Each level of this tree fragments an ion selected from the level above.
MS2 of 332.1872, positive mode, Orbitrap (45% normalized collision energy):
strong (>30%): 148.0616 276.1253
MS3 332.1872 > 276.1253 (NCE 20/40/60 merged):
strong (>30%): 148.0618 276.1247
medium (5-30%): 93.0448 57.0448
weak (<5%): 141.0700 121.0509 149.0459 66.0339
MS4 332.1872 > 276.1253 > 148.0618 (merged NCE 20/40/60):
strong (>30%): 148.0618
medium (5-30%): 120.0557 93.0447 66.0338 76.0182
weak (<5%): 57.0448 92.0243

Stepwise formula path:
C20H22N5+ -(C4H8)-> C16H14N5+ -(C10H8)-> C6H6N5+
Question: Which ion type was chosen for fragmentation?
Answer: [M+H]+
Question: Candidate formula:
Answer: C20H21N5
Question: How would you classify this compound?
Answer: Naphthalenes
Question: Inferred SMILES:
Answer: CC(C)(C)n1nc(Cc2cccc3ccccc23)c2c(N)ncnc21
